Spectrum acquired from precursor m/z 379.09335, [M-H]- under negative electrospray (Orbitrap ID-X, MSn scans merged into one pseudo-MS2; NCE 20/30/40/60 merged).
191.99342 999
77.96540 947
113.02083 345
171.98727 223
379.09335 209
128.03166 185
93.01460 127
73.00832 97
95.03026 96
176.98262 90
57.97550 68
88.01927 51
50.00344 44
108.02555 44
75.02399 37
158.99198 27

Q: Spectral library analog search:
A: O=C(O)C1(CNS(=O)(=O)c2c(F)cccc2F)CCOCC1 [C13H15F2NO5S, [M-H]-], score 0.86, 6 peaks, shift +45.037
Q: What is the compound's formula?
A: C18H18F2N2O3S
Q: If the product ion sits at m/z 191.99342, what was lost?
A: C12H13NO
Q: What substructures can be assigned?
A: amide; sulfonamide; benzene ring; piperidine; aryl fluoride
Q: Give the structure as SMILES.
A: C1CC(C(=O)Nc2ccccc2)CCN1S(=O)(=O)c1cccc(F)c1F
